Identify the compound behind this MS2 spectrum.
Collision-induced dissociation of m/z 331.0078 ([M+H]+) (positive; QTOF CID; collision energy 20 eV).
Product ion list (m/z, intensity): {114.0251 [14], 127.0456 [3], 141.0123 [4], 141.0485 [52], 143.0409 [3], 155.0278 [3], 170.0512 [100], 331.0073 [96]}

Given [M+H]+, one obtains M = 331.0078 - 1.0073 = 330.0005 Da.
Considering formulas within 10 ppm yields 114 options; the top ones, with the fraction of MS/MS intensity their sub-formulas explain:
C9H7FN6O3S2 0.0 ppm, 100%
C10H11N4O3PS2 -1.5 ppm, 100%
C13H12Cl2N2O2S +2.6 ppm, 100%
Coverage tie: C13H12Cl2N2O2S and C9H7FN6O3S2. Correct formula C13H12Cl2N2O2S, mass error +2.6 ppm, RDBE 8.
Explaining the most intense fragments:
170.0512 C7H10N2OS+, loss of C6H3Cl2O
141.0485 C6H9N2S+, loss of C7H4Cl2O2
141.0123 C5H5N2OS+, loss of C8H8Cl2O
114.0251 C4H6N2S+, loss of C9H7Cl2O2
It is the C13H12Cl2N2O2S compound drawn as Cc1ncsc1NC(=O)C(C)Oc1ccc(Cl)cc1Cl.
Other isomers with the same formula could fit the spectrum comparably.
